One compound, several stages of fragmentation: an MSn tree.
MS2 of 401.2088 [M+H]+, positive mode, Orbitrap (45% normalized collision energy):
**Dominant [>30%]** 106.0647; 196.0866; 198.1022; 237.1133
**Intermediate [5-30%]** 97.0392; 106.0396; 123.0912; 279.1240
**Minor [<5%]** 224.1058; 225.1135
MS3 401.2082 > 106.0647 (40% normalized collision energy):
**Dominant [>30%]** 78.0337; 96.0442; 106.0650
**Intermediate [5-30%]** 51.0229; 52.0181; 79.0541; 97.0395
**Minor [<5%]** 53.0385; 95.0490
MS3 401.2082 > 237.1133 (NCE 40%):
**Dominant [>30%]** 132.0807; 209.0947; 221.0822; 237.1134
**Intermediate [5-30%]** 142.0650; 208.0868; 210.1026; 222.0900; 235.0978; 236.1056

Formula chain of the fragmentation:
C23H25N6O+ -(C16H17N5O)-> C7H8N+
C23H25N6O+ -(C9H12N2O)-> C14H13N4+
Molecular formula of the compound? C23H24N6O
What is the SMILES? Cc1ccc(-c2nc3cnccn3c2NCCC(=O)NC(C)c2ccccn2)cc1
